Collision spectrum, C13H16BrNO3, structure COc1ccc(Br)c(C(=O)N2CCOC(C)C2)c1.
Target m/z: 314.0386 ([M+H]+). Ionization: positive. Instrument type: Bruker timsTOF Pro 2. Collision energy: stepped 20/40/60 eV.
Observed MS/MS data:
77.039 = 3, 78.047 = 14, 141.942 = 2, 154.949 = 14, 169.936 = 25, 184.960 = 20, 212.955 = 100, 314.039 = 14
